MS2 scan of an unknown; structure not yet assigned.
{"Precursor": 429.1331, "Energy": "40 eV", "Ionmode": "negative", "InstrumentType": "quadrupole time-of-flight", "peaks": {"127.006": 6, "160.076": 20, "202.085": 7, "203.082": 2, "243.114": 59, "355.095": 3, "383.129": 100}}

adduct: [M+HCOO]-
neutral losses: CH2O2 (formic acid from the adduct) to 383.129
formula: C20H21ClN4O2
name: N-[1-(3-chloropyridin-2-yl)pyrrolidin-3-yl]-3-(2-oxopyrrolidin-1-yl)benzamide
smiles: O=C(NC1CCN(c2ncccc2Cl)C1)c1cccc(N2CCCC2=O)c1
